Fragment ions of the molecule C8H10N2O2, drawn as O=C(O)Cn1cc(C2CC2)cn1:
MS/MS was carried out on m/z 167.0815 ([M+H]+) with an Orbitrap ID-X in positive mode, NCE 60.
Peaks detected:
**5-30%** 41.038 / 42.034 / 51.023 / 53.038 / 66.046 / 77.038 / 80.049 / 94.065 / 95.049 / 96.044 / 121.076
**>30%** 65.038 / 67.054 / 93.057
